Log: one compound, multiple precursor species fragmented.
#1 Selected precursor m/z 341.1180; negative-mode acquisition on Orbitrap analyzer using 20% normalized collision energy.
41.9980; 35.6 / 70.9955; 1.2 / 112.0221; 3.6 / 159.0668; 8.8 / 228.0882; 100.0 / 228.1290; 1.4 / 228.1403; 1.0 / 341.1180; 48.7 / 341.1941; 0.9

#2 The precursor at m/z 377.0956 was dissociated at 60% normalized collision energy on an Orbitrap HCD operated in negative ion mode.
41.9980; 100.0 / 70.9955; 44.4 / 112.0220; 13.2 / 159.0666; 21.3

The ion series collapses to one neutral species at 342.1253 from 341.1180 as [M-H]-; 342.1262 from 377.0956 as [M+Cl]-.
1. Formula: C16H18N6OS
2. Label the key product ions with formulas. from the [M+Cl]- precursor, 112.0220 C5H6NS-, 41.9980 CNO-
3. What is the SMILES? Cc1nc(C)c(C(=O)NCCNc2cc(-n3cccc3)ncn2)s1
